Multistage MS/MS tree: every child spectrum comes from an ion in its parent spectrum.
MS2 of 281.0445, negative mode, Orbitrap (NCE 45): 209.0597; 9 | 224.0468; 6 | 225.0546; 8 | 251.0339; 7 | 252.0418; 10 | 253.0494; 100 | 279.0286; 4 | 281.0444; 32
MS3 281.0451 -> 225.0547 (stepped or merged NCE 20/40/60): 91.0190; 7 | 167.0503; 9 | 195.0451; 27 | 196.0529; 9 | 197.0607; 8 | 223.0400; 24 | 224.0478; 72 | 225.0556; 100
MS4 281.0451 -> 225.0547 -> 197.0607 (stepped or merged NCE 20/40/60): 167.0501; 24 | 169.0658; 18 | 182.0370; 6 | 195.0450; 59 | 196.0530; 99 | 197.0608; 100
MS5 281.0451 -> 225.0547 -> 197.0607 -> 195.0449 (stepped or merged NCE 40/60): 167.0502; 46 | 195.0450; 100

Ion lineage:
C16H9O5- -(C2O2)-> C14H9O3- -(CO)-> C13H9O2- -(H2)-> C13H7O2-
{"adduct": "[M-H]-", "formula": "C16H10O5", "np_class": "Shikimates and Phenylpropanoids; Isoflavonoids; Isoflavones", "smiles": "O=c1c(-c2ccc3c(c2)OCO3)coc2cc(O)ccc12", "name": "Pseudobaptigenin", "main_family": "Fabaceae"}
